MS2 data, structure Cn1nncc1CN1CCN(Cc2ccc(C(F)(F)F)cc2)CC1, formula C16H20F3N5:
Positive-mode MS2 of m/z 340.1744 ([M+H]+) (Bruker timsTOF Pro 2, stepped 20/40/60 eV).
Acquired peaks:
70.0654:123 (C4H8N+)
97.0764:35 (C5H9N2+)
98.0840:118 (C5H10N2+)
109.0451:137 (C7H6F+)
159.0422:1000 (C8H6F3+)
214.0844:317 (C11H11F3N+)
241.0958:118 (C12H12F3N2+)
257.1269:845 (C13H16F3N2+)
312.1686:212
340.1750:620 (C16H21F3N5+)
Collision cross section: 188.2
